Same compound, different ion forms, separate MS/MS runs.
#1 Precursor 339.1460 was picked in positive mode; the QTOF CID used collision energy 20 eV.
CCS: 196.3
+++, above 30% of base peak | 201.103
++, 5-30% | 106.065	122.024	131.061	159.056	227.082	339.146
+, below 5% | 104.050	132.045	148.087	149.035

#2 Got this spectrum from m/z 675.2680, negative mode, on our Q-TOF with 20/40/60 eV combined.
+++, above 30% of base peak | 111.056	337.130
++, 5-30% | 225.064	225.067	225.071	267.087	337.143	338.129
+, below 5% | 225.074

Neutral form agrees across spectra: 338.1387 from 339.1460 as [M+H]+, 338.1376 from 675.2680 as [2M-H]-.
Formula: C18H18N4O3
Fragments: from the [2M-H]- precursor, 337.130 C18H17N4O3-, 225.067 C13H9N2O2-, 111.056 C5H7N2O-
Smiles: CCCc1nc(C(NC(=O)c2ccc(O)nc2)c2ccccc2)no1
Name: 6-hydroxy-N-[phenyl(5-propyl-1,2,4-oxadiazol-3-yl)methyl]pyridine-3-carboxamide
